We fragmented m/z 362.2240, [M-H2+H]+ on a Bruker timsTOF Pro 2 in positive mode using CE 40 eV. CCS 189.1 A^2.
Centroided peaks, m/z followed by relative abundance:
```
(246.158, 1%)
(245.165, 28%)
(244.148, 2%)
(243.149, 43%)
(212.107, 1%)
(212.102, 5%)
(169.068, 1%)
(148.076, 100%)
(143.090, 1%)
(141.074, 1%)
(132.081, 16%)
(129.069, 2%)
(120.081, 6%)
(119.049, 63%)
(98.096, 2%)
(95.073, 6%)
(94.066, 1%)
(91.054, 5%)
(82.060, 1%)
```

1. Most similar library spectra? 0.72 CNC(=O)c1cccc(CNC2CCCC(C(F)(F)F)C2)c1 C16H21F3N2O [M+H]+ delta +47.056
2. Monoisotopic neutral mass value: 363.2311
3. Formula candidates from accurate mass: C21H34NO2P (-0.9 ppm), C17H31F2N3O3 (-2.7 ppm), C23H29N3O (+3.6 ppm), C15H33N5O3S (+5.4 ppm), C20H33N3OS (-5.7 ppm); 20 CHNOPSFCl formulas within 10 ppm
4. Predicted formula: C23H29N3O
5. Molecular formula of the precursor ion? C23H28N3O+
6. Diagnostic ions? 91.054 = benzyl/tropylium
7. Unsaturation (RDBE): 11
8. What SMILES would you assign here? c12ccccc1CCN2CC1CCN(Cc2cccc(C(=O)NC)c2)CC1
